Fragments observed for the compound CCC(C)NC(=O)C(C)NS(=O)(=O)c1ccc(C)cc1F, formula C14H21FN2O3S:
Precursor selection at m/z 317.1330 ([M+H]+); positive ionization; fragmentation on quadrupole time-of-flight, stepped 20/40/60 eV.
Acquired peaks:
Peak	m/e	Rel. Int.
1	216.0496	100
2	173.0072	69
3	109.0454	65
4	125.0401	27
5	83.0299	19
6	317.1339	10
7	137.0514	8
8	157.0122	6
9	97.0454	5
10	74.0972	4
11	261.0711	4
12	77.0393	2
Ion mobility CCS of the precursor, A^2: 173.3
